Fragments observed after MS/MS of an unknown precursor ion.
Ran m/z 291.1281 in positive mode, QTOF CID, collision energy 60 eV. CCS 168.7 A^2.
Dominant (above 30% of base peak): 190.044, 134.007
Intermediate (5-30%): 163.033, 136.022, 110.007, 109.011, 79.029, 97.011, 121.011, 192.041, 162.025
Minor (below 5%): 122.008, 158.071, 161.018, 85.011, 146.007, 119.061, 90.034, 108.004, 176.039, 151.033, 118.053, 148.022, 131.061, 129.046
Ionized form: [M+H]+. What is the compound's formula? C14H18N4OS. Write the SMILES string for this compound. c1ccsc1-c1cc(N(CC(N)=O)CC(C)C)ncn1. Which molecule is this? 2-[(2-methylpropyl)[6-(thiophen-2-yl)pyrimidin-4-yl]amino]acetamide.
